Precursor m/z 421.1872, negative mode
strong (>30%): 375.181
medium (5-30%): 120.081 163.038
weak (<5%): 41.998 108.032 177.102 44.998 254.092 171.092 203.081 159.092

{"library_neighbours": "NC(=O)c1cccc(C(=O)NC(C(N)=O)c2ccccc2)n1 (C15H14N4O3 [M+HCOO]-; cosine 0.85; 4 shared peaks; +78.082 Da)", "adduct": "[M+HCOO]-", "neutral_mass": "376.1899", "formula": "C22H24N4O2", "neutral_losses": "CH2O2 (formic acid from the adduct) to 375.181", "rdbe": "13", "smiles": "c1cccc(Cn2ncc(C(=O)NCC(=O)Nc3c(C)cccc3C)c2C)c1", "instrument": "Orbitrap ID-X", "collision_energy": "NCE 15/20/60 merged"}
